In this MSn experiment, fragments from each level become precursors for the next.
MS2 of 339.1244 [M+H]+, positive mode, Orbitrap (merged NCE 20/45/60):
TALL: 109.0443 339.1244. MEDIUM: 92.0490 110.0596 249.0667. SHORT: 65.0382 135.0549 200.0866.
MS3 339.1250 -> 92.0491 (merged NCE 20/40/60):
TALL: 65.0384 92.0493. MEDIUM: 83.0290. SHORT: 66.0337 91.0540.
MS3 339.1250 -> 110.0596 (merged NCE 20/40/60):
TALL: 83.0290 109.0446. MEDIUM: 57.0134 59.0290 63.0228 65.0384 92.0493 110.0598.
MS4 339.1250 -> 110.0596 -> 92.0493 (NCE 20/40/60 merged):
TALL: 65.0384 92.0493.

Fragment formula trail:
C18H16FN4O2+ -(C12H10FN3O2)-> C6H6N+
What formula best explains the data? C18H15FN4O2. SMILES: Cc1cccc(NC(=O)c2ccc(=O)n(Cc3cccc(F)c3)n2)n1.
